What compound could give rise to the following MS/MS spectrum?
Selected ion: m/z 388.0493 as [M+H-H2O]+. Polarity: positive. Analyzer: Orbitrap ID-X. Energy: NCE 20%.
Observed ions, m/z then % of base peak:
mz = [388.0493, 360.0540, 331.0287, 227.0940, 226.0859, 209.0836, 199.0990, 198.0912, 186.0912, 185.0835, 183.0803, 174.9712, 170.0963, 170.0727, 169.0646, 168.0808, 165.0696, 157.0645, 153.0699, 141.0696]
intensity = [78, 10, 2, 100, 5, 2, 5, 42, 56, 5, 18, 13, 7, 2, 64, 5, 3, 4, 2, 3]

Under [M+H-H2O]+, neutral M equals 388.0493 + 17.0033 = 405.0526 Da.
Tolerance 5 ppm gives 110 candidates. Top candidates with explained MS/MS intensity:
C14H18Cl2N5O3P +0.4 ppm, 100%
C15H16FNO9S -1.0 ppm, 100%
C20H17Cl2NO4 -2.2 ppm, 100%
Parsimony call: C20H17Cl2NO4 (-2.2 ppm, RDBE 12) beats C14H18Cl2N5O3P, which covers the fragments equally but needs more heteroatom kinds.
Product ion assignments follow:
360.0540 C19H16Cl2NO2+, loss of carbon monoxide (CO)
227.0940 C14H13NO2+, loss of C6H3Cl2O
226.0859 C14H12NO2+, loss of C6H4Cl2O
199.0990 C13H13NO+, loss of C7H3Cl2O2
198.0912 C13H12NO+, loss of C7H4Cl2O2
186.0912 C12H12NO+, loss of C8H4Cl2O2
174.9712 C7H5Cl2O+, loss of C13H11NO2
170.0963 C12H12N+, loss of C8H4Cl2O3
169.0646 C12H9O+, loss of C8H7Cl2NO2
Q: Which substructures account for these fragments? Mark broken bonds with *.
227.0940 *CC(=O)NCC(*)c1ccc(-c2ccco2)cc1
226.0859 *CC(=O)NCC(*)c1ccc(-c2ccco2)cc1
186.0912 *NCC(*)c1ccc(-c2ccco2)cc1
174.9712 *COc1ccc(Cl)cc1Cl
Note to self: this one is C(Oc1ccc(Cl)cc1Cl)C(=O)NCC(O)c1ccc(-c2ccco2)cc1, C20H17Cl2NO4.
